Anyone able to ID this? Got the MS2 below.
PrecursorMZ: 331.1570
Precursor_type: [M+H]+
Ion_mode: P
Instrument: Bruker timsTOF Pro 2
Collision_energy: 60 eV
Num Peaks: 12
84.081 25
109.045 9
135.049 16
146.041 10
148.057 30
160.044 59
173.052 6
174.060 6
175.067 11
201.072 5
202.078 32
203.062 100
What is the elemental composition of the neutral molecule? C17H19FN4O2. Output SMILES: Cc1cc(F)ccc1-n1ccc(C(=O)N2CCCNC(=O)C2C)n1.
